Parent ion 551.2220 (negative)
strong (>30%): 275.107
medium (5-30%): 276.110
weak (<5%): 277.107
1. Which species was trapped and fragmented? [2M-H]-
2. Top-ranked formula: C11H20N2O4S
3. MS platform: Bruker timsTOF Pro 2
4. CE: 20 eV
5. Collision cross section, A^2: 232.0
